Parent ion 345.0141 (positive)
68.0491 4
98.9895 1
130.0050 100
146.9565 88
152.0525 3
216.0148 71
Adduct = [M+H]+
Neutral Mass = 344.0056
Candidate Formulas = C9H11F6O3PS (-0.7 ppm), C11H18ClO4PS2 (-1.3 ppm), C11H13Cl2F2N2O2P (+2.5 ppm), C13H13ClN2O3S2 (+3.5 ppm), C10H2FN10O2P (-4.5 ppm); 68 CHNOPSFCl formulas within 5 ppm
Formula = C13H13ClN2O3S2
Smiles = O=S(=O)(c1cccs1)N1CCC(Oc2ccncc2Cl)C1
Instrument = Orbitrap ID-X
Collision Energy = NCE 30
